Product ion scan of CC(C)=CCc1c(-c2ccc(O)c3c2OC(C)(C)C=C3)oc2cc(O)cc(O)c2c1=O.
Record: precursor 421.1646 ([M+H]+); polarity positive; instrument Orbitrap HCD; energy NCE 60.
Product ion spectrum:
[81.0695, 69]
[109.0644, 39]
[135.0437, 43]
[153.0178, 59]
[229.0496, 54]
[267.0652, 100]
[282.0524, 30]
[283.0604, 40]
[295.0601, 96]
[311.0550, 35]
[322.0470, 50]
[323.0549, 76]
